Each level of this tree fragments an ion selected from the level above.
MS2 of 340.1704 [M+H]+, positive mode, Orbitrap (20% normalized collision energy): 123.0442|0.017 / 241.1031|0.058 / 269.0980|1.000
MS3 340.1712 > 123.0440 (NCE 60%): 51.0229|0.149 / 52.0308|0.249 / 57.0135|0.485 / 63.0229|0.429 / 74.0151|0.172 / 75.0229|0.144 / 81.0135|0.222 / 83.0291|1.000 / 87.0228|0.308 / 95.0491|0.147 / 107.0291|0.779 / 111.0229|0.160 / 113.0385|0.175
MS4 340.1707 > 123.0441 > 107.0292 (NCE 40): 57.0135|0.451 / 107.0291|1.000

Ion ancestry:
C21H23FNO2+ -(C14H16FN)-> C7H7O2+
FORMULA: C21H22FNO2
SMILES: C(C1=C(c2ccc(F)cc2)c2cc(OC)ccc2OC1)N1CCCC1
